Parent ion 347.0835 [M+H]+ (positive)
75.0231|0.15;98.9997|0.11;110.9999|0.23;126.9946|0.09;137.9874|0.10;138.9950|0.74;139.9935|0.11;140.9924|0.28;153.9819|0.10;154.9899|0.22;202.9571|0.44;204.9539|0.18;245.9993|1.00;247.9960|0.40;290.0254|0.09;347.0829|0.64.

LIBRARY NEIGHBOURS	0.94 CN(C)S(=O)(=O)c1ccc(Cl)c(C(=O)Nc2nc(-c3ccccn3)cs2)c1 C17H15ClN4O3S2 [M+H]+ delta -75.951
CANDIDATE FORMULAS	C11H13F2N6O3P (+2.1 ppm), C14H19ClN2O4S (+2.4 ppm), C12H10N8O5 (-3.4 ppm), C13H19F4O2PS (-5.0 ppm); 118 CHNOPSFCl formulas within 10 ppm
FORMULA	C14H19ClN2O4S
RDBE	6
GROUPS	amide, sulfonamide, benzene ring, morpholine, aryl chloride
SMILES	CC1CN(C(=O)c2cc(S(=O)(=O)N(C)C)ccc2Cl)CCO1
NAME	4-chloro-N,N-dimethyl-3-(2-methylmorpholine-4-carbonyl)benzene-1-sulfonamide
INSTRUMENT	Bruker timsTOF Pro 2
COLLISION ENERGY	stepped 20/40/60 eV
CCS	177.6
